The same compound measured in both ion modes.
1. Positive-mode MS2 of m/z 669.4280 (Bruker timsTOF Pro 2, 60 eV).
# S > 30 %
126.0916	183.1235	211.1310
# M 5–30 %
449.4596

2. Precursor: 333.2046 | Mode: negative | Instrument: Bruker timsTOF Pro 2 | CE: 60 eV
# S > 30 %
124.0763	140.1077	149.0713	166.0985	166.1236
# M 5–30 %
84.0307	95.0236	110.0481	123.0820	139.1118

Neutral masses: 334.2104 from 669.4280 as [2M+H]+, 334.2119 from 333.2046 as [M-H]-.
{"formula": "C16H26N6O2", "fragments": "from the [M-H]- precursor, 166.1236 C10H16NO-; 149.0713 C8H9N2O-; 140.1077 C8H14NO-; 124.0763 C7H10NO-; 123.0820 C8H11O-", "smiles": "C1(C(=O)Nc2nnn[nH]2)CCC(NC(=O)CC2CCCCC2)CC1", "name": "4-(2-cyclohexylacetamido)-N-(1H-1,2,3,4-tetrazol-5-yl)cyclohexane-1-carboxamide"}
